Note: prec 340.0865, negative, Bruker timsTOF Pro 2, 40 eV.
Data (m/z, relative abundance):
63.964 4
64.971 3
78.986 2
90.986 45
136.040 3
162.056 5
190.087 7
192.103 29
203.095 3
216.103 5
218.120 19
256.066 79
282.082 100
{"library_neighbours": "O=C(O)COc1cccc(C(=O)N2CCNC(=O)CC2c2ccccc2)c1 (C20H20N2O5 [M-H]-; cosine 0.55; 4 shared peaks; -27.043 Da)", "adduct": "[M-H]-", "candidate_formulas": "C15H19NO6S (+1.4 ppm), C12H17F2NO8 (+4.6 ppm), C11H13ClFN9O (+6.5 ppm); 81 CHNOPSFCl formulas within 10 ppm", "formula": "C15H19NO6S", "precursor_ion": "C15H18NO6S-", "fragments": "282.082 C13H16NO4S-; 256.066 C11H14NO4S-; 218.120 C13H16NO2-; 216.103 C13H14NO2-; 192.103 C11H14NO2-; 190.087 C11H12NO2-; 162.056 C9H8NO2-; 90.986 C2H3O2S-", "smiles": "CC1CN(C(=O)c2cccc(OCC(=O)O)c2)CCS(=O)(=O)C1"}
